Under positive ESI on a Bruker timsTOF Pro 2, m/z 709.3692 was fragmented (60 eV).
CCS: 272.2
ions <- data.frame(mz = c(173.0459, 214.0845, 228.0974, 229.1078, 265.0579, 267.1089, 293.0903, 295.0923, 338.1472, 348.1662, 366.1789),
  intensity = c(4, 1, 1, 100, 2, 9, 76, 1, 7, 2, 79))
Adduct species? [2M+Na]+. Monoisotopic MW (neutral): 343.1896. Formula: C19H25N3O3. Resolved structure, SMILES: Cc1ccc(OCc2nnc(C3CCC3)o2)c(C(=O)NCC(C)C)c1. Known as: 2-[(5-cyclobutyl-1,3,4-oxadiazol-2-yl)methoxy]-5-methyl-N-(2-methylpropyl)benzamide.
